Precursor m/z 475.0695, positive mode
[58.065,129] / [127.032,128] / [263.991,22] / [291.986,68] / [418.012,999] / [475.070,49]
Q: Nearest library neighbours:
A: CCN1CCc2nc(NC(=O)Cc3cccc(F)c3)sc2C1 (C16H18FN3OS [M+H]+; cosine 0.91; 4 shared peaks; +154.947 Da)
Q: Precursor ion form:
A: [M+H]+
Q: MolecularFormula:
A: C18H23ClN4O3S3
Q: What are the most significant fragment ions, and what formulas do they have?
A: 418.012 C15H17ClN3O3S3+; 127.032 C5H7N2S+; 58.065 C3H8N+
Q: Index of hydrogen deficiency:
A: 9
Q: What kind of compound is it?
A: Piperidinecarboxylic acids and derivatives
Q: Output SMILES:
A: CCN1CCc2nc(NC(=O)C3CCN(S(=O)(=O)c4ccc(Cl)s4)CC3)sc2C1
Q: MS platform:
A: Orbitrap ID-X
Q: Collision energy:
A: NCE 20%
